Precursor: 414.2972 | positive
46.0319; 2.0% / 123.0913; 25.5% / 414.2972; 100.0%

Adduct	[M+H]+
Neutral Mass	413.2903
Formula	C22H35N7O
Smiles	CCCNc1cc(N2CCC(CCC(=O)NCc3c(C)nn(C)c3C)CC2)ncn1
Instrument	Orbitrap ID-X
Collision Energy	NCE 20
